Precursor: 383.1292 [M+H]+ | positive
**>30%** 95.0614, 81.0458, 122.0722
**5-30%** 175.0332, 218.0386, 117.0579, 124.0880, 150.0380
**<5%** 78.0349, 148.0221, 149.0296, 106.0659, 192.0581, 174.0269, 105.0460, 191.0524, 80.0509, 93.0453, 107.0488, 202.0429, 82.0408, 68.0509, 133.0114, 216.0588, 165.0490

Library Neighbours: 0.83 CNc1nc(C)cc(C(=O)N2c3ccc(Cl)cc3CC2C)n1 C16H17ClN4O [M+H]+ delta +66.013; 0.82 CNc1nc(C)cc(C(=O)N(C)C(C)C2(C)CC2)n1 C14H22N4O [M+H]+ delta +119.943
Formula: C18H18N6O2S
Precursor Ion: C18H19N6O2S+
Fragments: 218.0386 C10H8N3OS+, 175.0332 C9H7N2S+, 124.0880 C6H10N3+, 122.0722 C6H8N3+, 117.0579 C8H7N+, 106.0659 C7H8N+, 95.0614 C5H7N2+, 78.0349 C5H4N+
Groups: amide; benzene ring; thiazole; pyrimidine
Name: N-[4-(4-acetamidophenyl)-1,3-thiazol-2-yl]-6-methyl-2-(methylamino)pyrimidine-4-carboxamide
Smiles: CNc1nc(C)cc(C(=O)Nc2nc(-c3ccc(NC(C)=O)cc3)cs2)n1
Instrument: Bruker timsTOF Pro 2
Collision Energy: 60 eV
Ccs: 148.9
